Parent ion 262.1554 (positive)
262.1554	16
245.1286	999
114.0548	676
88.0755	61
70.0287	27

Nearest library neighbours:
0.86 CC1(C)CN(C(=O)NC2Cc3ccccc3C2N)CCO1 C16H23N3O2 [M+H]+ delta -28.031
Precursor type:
[M+H]+
Formulas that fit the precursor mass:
C14H19N3O2 (+1.5 ppm), C11H20FN3O3 (-2.9 ppm), C9H20ClN7 (+4.8 ppm), C12H24NO3P (-4.8 ppm); 5 CHNOPSFCl formulas within 5 ppm
What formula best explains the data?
C14H19N3O2
Write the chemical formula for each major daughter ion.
245.1286 C14H17N2O2+, 114.0548 C5H8NO2+, 88.0755 C4H10NO+
Substructures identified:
primary amine; urea; benzene ring; morpholine
In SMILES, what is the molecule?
C1c2ccccc2C(N)C1NC(=O)N1CCOCC1
Which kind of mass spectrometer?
Orbitrap ID-X
Collision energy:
20% (normalized)
